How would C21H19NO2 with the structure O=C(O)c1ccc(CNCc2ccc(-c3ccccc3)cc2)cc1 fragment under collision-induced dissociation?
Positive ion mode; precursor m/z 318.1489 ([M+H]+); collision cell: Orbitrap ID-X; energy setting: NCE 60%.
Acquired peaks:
peak 152.0616 / 9 <C12H8+> | peak 165.0696 / 8 <C13H9+> | peak 166.0774 / 3 <C13H10+> | peak 167.0852 / 100 <C13H11+>
